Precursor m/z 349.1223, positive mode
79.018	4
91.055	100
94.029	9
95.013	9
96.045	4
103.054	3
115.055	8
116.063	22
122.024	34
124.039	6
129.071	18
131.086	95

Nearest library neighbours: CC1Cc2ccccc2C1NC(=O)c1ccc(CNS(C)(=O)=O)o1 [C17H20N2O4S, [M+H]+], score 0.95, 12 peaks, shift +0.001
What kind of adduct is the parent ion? [M+H]+
What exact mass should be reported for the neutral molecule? 348.1144
Deduce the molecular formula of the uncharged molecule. C17H20N2O4S
Molecular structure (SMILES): CS(=O)(=O)NCc1ccc(C(=O)NC2CCCc3ccccc32)o1
Which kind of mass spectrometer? Bruker timsTOF Pro 2
Energy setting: 60 eV
CCS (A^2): 177.4
